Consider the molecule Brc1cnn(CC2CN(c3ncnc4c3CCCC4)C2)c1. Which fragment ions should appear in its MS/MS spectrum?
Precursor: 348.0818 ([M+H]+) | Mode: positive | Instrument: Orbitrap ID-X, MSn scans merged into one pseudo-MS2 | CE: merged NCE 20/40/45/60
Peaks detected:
54.034:8 81.070:8 93.045:8 108.081:11 134.071:32 135.092:18 150.103:13 158.955:11 162.102:100 198.987:29 202.134:47 348.082:81
